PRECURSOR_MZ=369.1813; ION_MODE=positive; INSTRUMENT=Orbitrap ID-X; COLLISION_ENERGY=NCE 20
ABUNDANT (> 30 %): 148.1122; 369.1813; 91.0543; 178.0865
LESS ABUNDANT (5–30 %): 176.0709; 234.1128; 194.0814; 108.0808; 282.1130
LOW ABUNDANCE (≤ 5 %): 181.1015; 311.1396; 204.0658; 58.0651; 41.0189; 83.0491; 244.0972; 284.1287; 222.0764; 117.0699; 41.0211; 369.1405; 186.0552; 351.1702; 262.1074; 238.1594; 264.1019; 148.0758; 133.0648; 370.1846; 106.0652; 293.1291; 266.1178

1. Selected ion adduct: [M+H]+
2. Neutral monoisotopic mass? 368.1736
3. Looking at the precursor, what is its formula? C21H25N2O4+
4. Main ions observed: 311.1396 C18H19N2O3+; 234.1128 C13H16NO3+; 194.0814 C10H12NO3+; 178.0865 C10H12NO2+; 176.0709 C10H10NO2+; 148.1122 C10H14N+; 108.0808 C7H10N+; 91.0543 C7H7+
5. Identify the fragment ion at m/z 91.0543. C7H7+
6. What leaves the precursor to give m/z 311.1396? C3H6O
7. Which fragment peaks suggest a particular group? 91.0543 = benzyl/tropylium
8. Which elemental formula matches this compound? C21H24N2O4
9. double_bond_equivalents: 11
10. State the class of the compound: Ethers
11. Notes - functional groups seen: amide, benzene ring
12. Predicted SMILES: c1cccc(CNC(=O)C2OC(C)(C)OC2C(=O)NCc2ccccc2)c1
